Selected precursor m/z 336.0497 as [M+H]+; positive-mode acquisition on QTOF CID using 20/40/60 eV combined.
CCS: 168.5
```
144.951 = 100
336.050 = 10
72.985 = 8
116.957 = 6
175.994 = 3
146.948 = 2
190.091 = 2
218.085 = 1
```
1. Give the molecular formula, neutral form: C13H18ClNO3S2
2. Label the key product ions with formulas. 175.994 C6H7ClNOS+; 144.951 C5H2ClOS+; 116.957 C4H2ClS+
3. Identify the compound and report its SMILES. CN(C(=O)c1ccc(Cl)s1)C1CCCCC1S(C)(=O)=O
